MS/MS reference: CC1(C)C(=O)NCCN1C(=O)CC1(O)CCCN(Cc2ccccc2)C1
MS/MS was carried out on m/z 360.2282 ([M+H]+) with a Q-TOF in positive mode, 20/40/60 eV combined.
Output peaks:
#MZ,rel_int,Ion
91.0545,1.00,C7H7+
96.0810,0.03,C6H10N+
123.0684,0.03,C7H9NO+
124.0754,0.02,C7H10NO+
186.1282,0.44,C13H16N+
188.1430,0.08,C13H18N+
190.1230,0.03,C12H16NO+
214.1229,0.12,C14H16NO+
232.1336,0.08,C14H18NO2+
235.1439,0.02,C13H19N2O2+
342.2175,0.16,C20H28N3O2+
360.2289,0.93,C20H30N3O3+
